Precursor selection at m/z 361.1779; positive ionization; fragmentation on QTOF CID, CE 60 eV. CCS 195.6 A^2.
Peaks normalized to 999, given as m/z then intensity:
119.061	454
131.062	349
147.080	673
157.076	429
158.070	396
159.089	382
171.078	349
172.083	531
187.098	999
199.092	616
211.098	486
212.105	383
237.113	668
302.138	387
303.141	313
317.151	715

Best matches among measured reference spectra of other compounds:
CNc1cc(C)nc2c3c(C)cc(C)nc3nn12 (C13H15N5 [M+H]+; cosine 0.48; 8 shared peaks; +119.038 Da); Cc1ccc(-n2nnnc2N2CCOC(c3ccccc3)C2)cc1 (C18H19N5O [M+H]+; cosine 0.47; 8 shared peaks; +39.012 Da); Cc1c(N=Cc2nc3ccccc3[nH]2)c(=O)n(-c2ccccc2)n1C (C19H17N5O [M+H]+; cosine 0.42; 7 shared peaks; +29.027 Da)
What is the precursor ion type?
[M+H]+
What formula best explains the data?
C20H20N6O
Precursor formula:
C20H21N6O+
SMILES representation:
CC(=O)Nc1ccc(Nc2cc(C)nc3c4c(C)cc(C)nc4nn23)cc1
